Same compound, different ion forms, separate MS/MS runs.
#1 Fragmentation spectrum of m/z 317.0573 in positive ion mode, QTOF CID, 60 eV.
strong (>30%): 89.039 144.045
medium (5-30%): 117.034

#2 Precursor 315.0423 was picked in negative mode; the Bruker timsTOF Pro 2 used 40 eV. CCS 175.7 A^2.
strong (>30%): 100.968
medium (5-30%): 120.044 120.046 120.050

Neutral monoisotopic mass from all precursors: 316.0500 from 317.0573 as [M+H]+; 316.0496 from 315.0423 as [M-H]-.
Formula	C13H11F3N2O2S
Fragments	from the [M+H]+ precursor, 144.045 C9H6NO+
Smiles	O=C(NCCSC(F)(F)F)c1cc2ccccc2c(=O)[nH]1
